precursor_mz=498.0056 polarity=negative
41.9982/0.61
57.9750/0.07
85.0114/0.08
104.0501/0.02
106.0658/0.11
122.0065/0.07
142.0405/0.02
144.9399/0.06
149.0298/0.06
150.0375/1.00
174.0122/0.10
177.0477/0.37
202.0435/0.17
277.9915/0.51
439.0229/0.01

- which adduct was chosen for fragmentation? [M-H]-
- If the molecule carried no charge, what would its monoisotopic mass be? 499.0136
- What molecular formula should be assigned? C21H18BrN5OS2
- Annotation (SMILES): N#Cc1c(NC(=S)NC(=O)c2ccc(Cn3cc(Br)cn3)cc2)sc2c1CCCC2
- MS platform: Orbitrap ID-X, MSn scans merged into one pseudo-MS2
- Which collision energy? NCE 20/30/40/60 merged
